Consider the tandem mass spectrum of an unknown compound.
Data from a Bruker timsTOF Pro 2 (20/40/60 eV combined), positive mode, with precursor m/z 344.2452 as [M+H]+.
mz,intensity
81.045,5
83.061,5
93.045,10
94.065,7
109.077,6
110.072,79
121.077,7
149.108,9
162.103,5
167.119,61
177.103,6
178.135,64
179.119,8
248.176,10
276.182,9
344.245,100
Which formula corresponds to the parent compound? C19H29N5O. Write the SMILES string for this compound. CCn1cc(C2OCCC2CNc2cnn(C3CCCC3)c2C)cn1.
